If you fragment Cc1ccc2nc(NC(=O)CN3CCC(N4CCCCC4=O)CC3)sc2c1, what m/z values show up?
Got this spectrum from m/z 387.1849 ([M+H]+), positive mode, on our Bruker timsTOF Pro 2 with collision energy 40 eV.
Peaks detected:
big peaks (above 30% of base peak): 152.1077 [C9H14NO+] / 195.1501 [C11H19N2O+]. mid-size peaks (5-30%): 96.0815 [C6H10N+] / 166.1236 [C10H16NO+]. small peaks (below 5%): 165.0489 [C8H9N2S+] / 138.0922 [C8H12NO+].
CCS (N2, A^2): 193.8
